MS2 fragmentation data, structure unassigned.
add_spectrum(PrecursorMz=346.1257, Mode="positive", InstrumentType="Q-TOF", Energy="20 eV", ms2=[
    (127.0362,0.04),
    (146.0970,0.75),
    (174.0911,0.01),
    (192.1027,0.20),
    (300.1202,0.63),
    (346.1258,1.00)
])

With [M+H]+ as the ion type, we get M = 346.1257 - 1.0073 = 345.1184.
Formula: C19H17F2NO3, +2.2 ppm, RDBE 11 (one of 67 candidates at 10 ppm).
How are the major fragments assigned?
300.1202 C18H16F2NO+, loss of formic acid (or H2O + CO) (CH2O2)
127.0362 C7H5F2+, loss of C12H13NO3
Which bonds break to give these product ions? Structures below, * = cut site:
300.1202 *C1(c2ccccc2)CCN(C(=O)Cc2cc(F)ccc2F)C1
127.0362 *Cc1cc(F)ccc1F
Final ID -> c1cc(F)c(CC(=O)N2CCC(C(=O)O)(c3ccccc3)C2)cc1F | C19H17F2NO3
